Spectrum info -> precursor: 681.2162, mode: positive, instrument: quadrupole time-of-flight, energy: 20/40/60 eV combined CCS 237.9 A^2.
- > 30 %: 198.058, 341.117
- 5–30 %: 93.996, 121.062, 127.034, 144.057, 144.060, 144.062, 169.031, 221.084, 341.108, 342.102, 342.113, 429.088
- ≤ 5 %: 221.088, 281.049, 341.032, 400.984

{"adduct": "[2M+H]+", "formula": "C16H18F2N2O2S", "rdbe": "8", "smiles": "CNS(=O)(=O)c1cccc(C(C)NCc2ccc(F)c(F)c2)c1"}
